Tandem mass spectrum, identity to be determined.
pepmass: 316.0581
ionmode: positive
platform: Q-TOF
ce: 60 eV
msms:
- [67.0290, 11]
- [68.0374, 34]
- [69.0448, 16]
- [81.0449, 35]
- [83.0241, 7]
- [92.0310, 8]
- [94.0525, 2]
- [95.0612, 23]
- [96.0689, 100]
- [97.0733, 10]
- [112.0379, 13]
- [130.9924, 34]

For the [M+H]+ case the neutral comes to 316.0581 - 1.0073 = 315.0508 Da.
Mass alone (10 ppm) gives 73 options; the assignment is C9H12F3N3O4S, error +2.4 ppm, RDBE 4.
Observed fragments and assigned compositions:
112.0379 C3H5F3N+, loss of C6H8N2O4S
96.0689 C5H8N2+, loss of C4H5F3NO4S
92.0310 C3H4F2N+, loss of C6H9FN2O4S
81.0449 C4H5N2+, loss of C5H8F3NO4S
69.0448 C3H5N2+, loss of C6H8F3NO4S
68.0374 C3H4N2+, loss of C6H9F3NO4S
67.0290 C3H3N2+, loss of C6H10F3NO4S
Which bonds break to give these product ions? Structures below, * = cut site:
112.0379 *NC(*)CC(F)(F)F
96.0689 *c1cnn(CC)c1
81.0449 *Cn1cc(*)cn1
69.0448 *c1cnn(*)c1
It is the C9H12F3N3O4S compound drawn as CCn1cc(S(=O)(=O)NC(CC(F)(F)F)C(=O)O)cn1.
